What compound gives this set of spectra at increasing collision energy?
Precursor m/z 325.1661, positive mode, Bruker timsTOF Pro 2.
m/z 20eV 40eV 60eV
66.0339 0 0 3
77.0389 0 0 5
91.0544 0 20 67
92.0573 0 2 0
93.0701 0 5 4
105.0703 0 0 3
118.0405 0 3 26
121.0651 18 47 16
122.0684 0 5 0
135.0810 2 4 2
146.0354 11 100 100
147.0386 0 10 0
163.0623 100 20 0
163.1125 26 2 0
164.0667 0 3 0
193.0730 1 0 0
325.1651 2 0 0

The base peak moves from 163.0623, C7H7N4O+, at the lowest energy to 146.0354, C7H4N3O+, at the highest.
Adduct: [M+H]+
Formula: C18H20N4O2
Smiles: COc1ccccc1CC(C)(C)NC(=O)c1cn2cccnc2n1
